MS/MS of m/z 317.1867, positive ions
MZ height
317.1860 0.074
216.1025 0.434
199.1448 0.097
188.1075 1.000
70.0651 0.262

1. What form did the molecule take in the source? [M+H]+
2. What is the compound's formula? C18H24N2O3
3. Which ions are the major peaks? 216.1025 C13H14NO2+, 199.1448 C10H19N2O2+, 188.1075 C12H14NO+, 70.0651 C4H8N+
4. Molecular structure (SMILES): c1(CC(=O)N2CCCC2C(=O)NC2CCOCC2)ccccc1
5. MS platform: Bruker timsTOF Pro 2
6. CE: 20 eV
7. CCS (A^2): 179.3
